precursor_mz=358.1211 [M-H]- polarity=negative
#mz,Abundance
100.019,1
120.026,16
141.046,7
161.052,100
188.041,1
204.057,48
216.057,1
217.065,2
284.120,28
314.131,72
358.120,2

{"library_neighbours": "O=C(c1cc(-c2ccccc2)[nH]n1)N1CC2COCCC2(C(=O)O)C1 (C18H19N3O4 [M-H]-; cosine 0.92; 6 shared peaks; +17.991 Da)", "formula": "C18H18FN3O4", "fragments": "314.131 C17H17FN3O2-, 284.120 C16H15FN3O-, 204.057 C10H7FN3O-, 161.052 C9H6FN2-, 141.046 C9H5N2-", "rdbe": "11", "groups": "carboxylic acid, amide, benzene ring, pyrrolidine, pyrazole, aryl fluoride", "smiles": "O=C(c1cc(-c2ccc(F)cc2)[nH]n1)N1CC2COCCC2(C(=O)O)C1", "instrument": "Bruker timsTOF Pro 2", "collision_energy": "40 eV", "ccs": "186.0"}
